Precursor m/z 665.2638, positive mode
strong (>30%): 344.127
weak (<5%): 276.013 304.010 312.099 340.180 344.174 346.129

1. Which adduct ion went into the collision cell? [2M+Na]+
2. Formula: C17H20FNO4
3. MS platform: Bruker timsTOF Pro 2
4. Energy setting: 60 eV
5. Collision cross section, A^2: 240.9
